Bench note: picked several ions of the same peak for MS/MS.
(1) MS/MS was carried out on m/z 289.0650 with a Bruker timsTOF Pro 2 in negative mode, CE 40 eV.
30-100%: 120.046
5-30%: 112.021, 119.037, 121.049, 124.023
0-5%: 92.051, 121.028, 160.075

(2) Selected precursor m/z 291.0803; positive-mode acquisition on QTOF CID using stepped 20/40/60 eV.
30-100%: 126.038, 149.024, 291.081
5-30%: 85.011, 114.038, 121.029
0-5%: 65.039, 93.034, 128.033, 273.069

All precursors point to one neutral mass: 290.0723 from 289.0650 as [M-H]-, 290.0730 from 291.0803 as [M+H]+.
formula	C14H14N2O3S
fragments	from the [M-H]- precursor, 124.023 C6H6NS-; 120.046 C7H6NO-; 119.037 C7H5NO-; 112.021 C5H6NS-
smiles	Cc1nc(C)c(CNC(=O)c2ccc(C(=O)O)cc2)s1
